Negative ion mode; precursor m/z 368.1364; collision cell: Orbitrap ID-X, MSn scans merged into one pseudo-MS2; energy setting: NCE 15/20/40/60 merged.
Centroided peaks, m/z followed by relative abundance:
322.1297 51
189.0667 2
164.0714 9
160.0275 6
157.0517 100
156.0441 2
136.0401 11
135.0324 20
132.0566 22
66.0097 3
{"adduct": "[M+HCOO]-", "neutral_mass": "323.1382", "precursor_ion": "C18H18N5O4-", "fragments": "322.1297 C17H16N5O2-, 157.0517 C8H5N4-, 132.0566 C7H6N3-", "formula": "C17H17N5O2", "rdbe": "12", "smiles": "CCOc1cc(C2N=C(N)Nc3nc4ccccc4n32)ccc1O"}
